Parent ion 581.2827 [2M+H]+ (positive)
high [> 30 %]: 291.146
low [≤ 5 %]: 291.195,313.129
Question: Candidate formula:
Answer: C14H18N4O3
Question: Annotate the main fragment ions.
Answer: 291.146 C14H19N4O3+
Question: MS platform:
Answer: Bruker timsTOF Pro 2
Question: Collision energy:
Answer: 20 eV
Question: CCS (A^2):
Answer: 233.2
